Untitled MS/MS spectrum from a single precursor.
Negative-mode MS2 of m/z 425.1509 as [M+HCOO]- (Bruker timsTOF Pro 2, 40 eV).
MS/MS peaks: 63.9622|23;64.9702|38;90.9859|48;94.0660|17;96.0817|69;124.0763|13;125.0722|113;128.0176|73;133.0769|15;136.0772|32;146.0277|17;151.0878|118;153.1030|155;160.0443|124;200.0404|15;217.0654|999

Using [M+HCOO]-, the arithmetic 425.1509 - 44.9982 gives 380.1527 Da for M.
Neutral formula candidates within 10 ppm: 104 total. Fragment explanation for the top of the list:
C10H24N10O2S2 +0.5 ppm, 100%
C14H25FN4O5S -0.7 ppm, 100%
C18H20N8S -1.2 ppm, 100%
C15H29N2O5PS -2.1 ppm, 100%
C17H24N4O4S +2.3 ppm, 100%
Although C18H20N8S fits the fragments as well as C17H24N4O4S does, the formula is C17H24N4O4S (+2.3 ppm, RDBE 8).
Working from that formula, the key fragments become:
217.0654 C8H13N2O3S-, loss of C10H12N2O3
160.0443 C6H10NO2S-, loss of C12H15N3O4
153.1030 C8H13N2O-, loss of C10H12N2O5S
151.0878 C8H11N2O-, loss of C10H14N2O5S
128.0176 C5H6NOS-, loss of C13H19N3O5
125.0722 C6H9N2O-, loss of C12H16N2O5S
96.0817 C6H10N-, loss of C12H15N3O6S
90.9859 C2H3O2S-, loss of C16H22N4O4
64.9702 HO2S-, loss of C18H24N4O4
Everything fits S1(=O)(=O)CCC(C(=O)NC)C12CN(C(=O)NCc1cnc(C)cc1C)C2, a C17H24N4O4S molecule.
